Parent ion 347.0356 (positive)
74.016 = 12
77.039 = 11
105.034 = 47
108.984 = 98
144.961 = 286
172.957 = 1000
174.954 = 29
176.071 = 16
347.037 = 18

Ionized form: [M+H]+
Which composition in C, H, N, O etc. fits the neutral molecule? C17H12Cl2N2O2
What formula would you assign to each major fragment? 172.957 C7H3Cl2O+; 144.961 C6H3Cl2+; 108.984 C6H2Cl+; 105.034 C7H5O+
Seeing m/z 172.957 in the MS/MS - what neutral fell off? C10H10N2O
Which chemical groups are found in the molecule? amide, benzene ring, aryl chloride
Structure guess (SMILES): Cc1noc(-c2ccccc2)c1NC(=O)c1ccc(Cl)cc1Cl
Instrument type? Bruker timsTOF Pro 2
Energy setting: 20/40/60 eV combined
Collision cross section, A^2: 179.6
